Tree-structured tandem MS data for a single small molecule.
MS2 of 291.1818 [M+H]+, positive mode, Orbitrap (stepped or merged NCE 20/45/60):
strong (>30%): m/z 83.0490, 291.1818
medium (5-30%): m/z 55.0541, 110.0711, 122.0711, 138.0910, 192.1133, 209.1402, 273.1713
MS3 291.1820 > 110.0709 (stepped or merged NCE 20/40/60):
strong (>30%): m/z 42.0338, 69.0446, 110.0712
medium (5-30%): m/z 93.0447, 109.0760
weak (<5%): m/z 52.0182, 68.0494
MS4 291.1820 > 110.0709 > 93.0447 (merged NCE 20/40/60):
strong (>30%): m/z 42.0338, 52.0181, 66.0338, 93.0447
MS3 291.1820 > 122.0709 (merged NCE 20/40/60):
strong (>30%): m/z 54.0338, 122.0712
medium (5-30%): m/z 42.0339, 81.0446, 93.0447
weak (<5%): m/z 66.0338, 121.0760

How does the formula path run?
C15H23N4O2+ -(C10H15NO2)-> C5H8N3+ -(H3N)-> C5H5N2+
C15H23N4O2+ -(C9H15NO2)-> C6H8N3+
Formula: C15H22N4O2
Smiles: Cc1nccc(NC2COCCC2NC(=O)C2CC2C)n1
